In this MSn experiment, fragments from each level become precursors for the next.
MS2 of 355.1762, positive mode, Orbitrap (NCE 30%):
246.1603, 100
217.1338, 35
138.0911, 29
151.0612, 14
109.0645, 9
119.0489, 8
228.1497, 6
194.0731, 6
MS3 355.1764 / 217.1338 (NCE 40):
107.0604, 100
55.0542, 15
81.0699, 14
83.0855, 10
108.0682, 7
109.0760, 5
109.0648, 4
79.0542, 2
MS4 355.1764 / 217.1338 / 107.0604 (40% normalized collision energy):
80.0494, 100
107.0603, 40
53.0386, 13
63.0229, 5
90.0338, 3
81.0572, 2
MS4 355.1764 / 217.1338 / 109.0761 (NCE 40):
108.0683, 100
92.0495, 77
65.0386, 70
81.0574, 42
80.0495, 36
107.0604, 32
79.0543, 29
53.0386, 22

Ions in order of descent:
C19H23N4O3+, minus C6H6N2O2 gives C13H17N2O+, minus C7H10O gives C6H7N2+
C19H23N4O3+, minus C6H6N2O2 gives C13H17N2O+, minus C7H8O gives C6H9N2+
Q: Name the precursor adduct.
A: [M+H]+
Q: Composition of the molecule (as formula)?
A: C19H22N4O3
Q: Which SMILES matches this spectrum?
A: Cc1oncc1C(=O)Nc1ccc(NC(=O)C2CC23CCNCC3)cc1
